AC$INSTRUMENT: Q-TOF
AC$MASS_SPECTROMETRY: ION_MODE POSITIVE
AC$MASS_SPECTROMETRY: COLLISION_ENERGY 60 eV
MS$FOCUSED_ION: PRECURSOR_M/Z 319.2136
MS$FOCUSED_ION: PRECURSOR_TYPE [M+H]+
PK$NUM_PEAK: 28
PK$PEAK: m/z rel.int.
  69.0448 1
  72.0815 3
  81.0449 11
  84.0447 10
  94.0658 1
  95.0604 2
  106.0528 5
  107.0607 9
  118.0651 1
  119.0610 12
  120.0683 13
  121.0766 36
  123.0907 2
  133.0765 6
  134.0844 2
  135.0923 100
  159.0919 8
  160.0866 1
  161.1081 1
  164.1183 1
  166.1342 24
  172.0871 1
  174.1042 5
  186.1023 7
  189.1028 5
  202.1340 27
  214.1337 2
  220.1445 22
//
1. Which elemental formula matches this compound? C17H26N4O2
2. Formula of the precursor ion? C17H27N4O2+
3. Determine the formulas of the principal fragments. 220.1445 C12H18N3O+; 202.1340 C12H16N3+; 166.1342 C9H16N3+; 135.0923 C8H11N2+; 121.0766 C7H9N2+
4. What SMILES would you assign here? CC(C)N1CC(C(=O)N(C)CC2CCn3ccnc3C2)CC1=O
